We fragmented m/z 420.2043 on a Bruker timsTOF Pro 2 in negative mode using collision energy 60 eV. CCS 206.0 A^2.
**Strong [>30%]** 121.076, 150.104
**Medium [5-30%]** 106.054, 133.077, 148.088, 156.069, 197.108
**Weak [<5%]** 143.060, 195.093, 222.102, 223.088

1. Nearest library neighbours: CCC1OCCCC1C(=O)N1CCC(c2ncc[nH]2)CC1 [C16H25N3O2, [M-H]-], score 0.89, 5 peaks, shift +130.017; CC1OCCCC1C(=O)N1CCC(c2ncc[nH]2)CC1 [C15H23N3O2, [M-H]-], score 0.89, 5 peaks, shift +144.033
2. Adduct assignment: [M+HCOO]-
3. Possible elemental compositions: C22H25N5O (+0.5 ppm), C19H34FNOS2 (-1.3 ppm), C14H29N7O3S (+2.2 ppm), C19H29N5OS (-8.5 ppm); 43 CHNOPSFCl formulas within 10 ppm
4. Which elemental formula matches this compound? C22H25N5O
5. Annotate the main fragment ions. 222.102 C14H12N3-, 197.108 C13H13N2-, 156.069 C10H8N2-, 150.104 C8H12N3-, 148.088 C8H10N3-, 133.077 C8H9N2-, 121.076 C7H9N2-, 106.054 C6H6N2-
6. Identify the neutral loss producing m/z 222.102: C9H14N2O3
7. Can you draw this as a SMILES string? O=C(C1CCn2c(cnc2-c2ccccc2)C1)N1CCC(c2ccn[nH]2)CC1
8. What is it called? 1-{3-phenyl-5H,6H,7H,8H-imidazo[1,5-a]pyridine-7-carbonyl}-4-(1H-pyrazol-5-yl)piperidine
